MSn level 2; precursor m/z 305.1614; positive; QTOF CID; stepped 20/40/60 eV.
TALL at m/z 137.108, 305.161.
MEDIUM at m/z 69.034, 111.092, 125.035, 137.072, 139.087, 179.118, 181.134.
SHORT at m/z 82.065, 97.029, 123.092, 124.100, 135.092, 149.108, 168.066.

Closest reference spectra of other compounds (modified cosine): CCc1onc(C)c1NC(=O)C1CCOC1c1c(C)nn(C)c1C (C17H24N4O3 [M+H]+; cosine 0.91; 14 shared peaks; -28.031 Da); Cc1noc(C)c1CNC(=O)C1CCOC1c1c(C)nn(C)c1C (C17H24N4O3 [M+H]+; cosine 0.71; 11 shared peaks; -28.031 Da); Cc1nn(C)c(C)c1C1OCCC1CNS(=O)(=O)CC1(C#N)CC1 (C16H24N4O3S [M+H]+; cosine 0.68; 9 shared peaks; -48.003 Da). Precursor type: [M+H]+. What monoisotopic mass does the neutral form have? 304.1535. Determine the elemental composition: C15H20N4O3. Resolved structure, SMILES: n1cc(NC(=O)C2CCOC2c2c(C)nn(C)c2C)c(C)o1.
